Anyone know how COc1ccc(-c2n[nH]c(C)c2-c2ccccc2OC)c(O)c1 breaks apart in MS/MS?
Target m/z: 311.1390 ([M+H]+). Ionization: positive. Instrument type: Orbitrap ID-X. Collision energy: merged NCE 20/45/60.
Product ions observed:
121.0645 2
146.0595 3
147.0675 2
162.0546 3
219.0917 2 C15H11N2+
236.0943 2 C15H12N2O+
237.1020 3 C15H13N2O+
279.1130 5 C17H15N2O2+
295.1077 10 C17H15N2O3+
296.1155 11 C17H16N2O3+
311.1389 100 C18H19N2O3+
